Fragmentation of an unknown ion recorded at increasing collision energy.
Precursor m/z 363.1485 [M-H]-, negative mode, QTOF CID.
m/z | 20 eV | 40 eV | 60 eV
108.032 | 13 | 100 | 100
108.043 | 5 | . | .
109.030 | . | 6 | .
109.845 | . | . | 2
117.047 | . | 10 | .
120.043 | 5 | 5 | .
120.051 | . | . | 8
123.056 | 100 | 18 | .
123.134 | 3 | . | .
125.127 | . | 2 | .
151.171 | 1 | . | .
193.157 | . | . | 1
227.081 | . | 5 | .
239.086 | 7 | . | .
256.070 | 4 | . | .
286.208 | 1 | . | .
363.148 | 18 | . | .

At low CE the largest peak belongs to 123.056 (C6H7N2O-); by high CE, 108.032 (C5H4N2O-) is largest.
Fragments: 123.056 C6H7N2O-; 108.032 C5H4N2O-
Formula: C20H20N4O3
Smiles: COc1ccc(NC(=O)NCc2ccc(OCc3cccnc3)cc2)cn1
